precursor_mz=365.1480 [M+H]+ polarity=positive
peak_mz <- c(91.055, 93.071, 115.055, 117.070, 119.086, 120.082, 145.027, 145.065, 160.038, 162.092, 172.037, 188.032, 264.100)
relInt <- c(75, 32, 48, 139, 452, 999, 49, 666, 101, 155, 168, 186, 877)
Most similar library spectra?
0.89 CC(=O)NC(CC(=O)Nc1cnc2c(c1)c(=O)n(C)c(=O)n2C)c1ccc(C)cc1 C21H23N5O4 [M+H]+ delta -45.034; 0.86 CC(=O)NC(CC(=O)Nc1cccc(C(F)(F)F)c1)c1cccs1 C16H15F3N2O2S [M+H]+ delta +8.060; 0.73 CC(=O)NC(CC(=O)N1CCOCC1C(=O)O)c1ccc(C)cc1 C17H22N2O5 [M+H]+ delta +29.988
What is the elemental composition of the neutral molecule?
C19H19F3N2O2
Major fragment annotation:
264.100 C15H13F3N+, 188.032 C8H5F3NO+, 172.037 C8H5F3N+, 145.065 C10H9O+, 117.070 C9H9+
Groups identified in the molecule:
amide; benzene ring; trifluoromethyl
Predicted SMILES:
c1cc(C(CC(=O)Nc2ccc(C(F)(F)F)cc2)NC(C)=O)ccc1C
What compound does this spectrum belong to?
3-acetamido-3-(4-methylphenyl)-N-[4-(trifluoromethyl)phenyl]propanamide
Instrument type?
Bruker timsTOF Pro 2
Collision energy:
40 eV
CCS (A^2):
191.9
